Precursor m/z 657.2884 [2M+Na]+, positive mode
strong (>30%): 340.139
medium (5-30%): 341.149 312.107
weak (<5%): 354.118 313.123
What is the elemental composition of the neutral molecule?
C15H19N5O3
How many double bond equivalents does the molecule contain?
9
Elucidated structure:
COC1CC(c2ncn[nH]2)N(C(=O)c2coc(C3CCC3)n2)C1
Which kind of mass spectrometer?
Bruker timsTOF Pro 2
Energy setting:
60 eV
CCS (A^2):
257.8
